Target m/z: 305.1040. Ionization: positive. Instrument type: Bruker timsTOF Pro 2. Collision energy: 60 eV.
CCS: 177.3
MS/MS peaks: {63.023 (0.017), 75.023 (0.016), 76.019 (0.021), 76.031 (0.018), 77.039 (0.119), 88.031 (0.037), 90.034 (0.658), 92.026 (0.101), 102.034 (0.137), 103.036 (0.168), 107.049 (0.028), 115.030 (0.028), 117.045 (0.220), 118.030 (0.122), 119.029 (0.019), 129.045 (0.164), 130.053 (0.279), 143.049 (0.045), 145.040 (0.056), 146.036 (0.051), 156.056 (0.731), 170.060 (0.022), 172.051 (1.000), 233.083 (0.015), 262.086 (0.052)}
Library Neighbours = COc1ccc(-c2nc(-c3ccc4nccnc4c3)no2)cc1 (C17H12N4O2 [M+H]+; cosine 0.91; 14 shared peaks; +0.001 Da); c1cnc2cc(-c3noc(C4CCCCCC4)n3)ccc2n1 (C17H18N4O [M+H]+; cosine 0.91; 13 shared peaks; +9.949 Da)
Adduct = [M+H]+
Candidate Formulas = C8H14FN8O2P (+1.9 ppm), C17H12N4O2 (+2.3 ppm), C13H17FO7 (+2.9 ppm), C9H16N6O4S (+4.4 ppm), C11H17ClN4O4 (+9.5 ppm); 52 CHNOPSFCl formulas within 10 ppm
Formula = C17H12N4O2
Precursor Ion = C17H13N4O2+
Fragments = 145.040 C8H5N2O+; 130.053 C8H6N2+; 129.045 C8H5N2+; 117.045 C7H5N2+; 88.031 C7H4+; 77.039 C6H5+
Groups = methoxy; benzene ring
Smiles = COc1cccc(-c2nc(-c3ccc4nccnc4c3)no2)c1
